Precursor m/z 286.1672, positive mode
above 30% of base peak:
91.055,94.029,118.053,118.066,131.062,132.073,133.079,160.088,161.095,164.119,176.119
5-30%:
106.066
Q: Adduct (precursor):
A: [M+H]+
Q: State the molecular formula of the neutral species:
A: C15H19N5O
Q: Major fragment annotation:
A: 176.119 C10H14N3+, 164.119 C9H14N3+, 160.088 C9H10N3+, 133.079 C8H9N2+, 131.062 C8H7N2+, 118.066 C8H8N+, 118.053 C7H6N2+, 94.029 C5H4NO+
Q: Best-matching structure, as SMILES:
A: CN(C)c1ccc(C2CCCN2C(=O)c2cc[nH]c2)nn1
Q: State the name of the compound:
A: N,N-dimethyl-6-[1-(1H-pyrrole-3-carbonyl)pyrrolidin-2-yl]pyridazin-3-amine
Q: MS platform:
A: Bruker timsTOF Pro 2
Q: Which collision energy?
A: 60 eV
